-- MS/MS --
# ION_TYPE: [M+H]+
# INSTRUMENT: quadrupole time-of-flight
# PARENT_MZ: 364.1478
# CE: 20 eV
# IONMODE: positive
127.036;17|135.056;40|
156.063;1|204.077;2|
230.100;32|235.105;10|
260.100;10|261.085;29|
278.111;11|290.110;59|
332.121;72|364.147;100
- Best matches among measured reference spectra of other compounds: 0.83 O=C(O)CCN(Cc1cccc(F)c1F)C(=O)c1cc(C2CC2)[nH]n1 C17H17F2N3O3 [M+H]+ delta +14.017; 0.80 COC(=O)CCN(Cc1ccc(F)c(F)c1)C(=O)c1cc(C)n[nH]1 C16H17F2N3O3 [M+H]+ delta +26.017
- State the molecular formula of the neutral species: C18H19F2N3O3
- What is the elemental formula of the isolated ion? C18H20F2N3O3+
- Can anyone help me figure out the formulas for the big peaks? 332.121 C17H16F2N3O2+; 290.110 C15H14F2N3O+; 278.111 C14H14F2N3O+; 261.085 C14H11F2N2O+; 260.100 C14H12F2N3+; 230.100 C11H14F2NO2+; 127.036 C7H5F2+
- SMILES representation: COC(=O)CCN(Cc1cccc(F)c1F)C(=O)c1cc(C2CC2)[nH]n1
